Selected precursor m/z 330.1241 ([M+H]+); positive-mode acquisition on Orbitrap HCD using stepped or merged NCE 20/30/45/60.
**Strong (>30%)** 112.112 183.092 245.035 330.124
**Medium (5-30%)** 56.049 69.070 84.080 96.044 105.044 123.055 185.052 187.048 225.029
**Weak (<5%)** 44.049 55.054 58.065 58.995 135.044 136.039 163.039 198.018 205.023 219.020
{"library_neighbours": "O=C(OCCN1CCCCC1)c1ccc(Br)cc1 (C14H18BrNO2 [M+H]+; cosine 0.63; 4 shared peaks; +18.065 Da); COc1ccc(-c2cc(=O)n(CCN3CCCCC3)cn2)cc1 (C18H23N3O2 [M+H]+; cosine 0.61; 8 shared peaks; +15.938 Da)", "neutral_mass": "329.1174", "candidate_formulas": "C9H20FN5O5S (-0.3 ppm), C20H15N3O2 (+1.2 ppm), C15H18F3N3S (-1.6 ppm), C9H17F6N3O3 (-1.8 ppm), C12H19N5O4S (+3.2 ppm); 30 CHNOPSFCl formulas within 5 ppm", "formula": "C15H18F3N3S", "precursor_ion": "C15H19F3N3S+", "fragments": "245.035 C10H8F3N2S+, 225.029 C10H7F2N2S+, 187.048 C8H6F3N2+, 112.112 C7H14N+, 69.070 C5H9+", "smiles": "Cc1cc(C(F)(F)F)nc(SCCN2CCCCC2)c1C#N"}
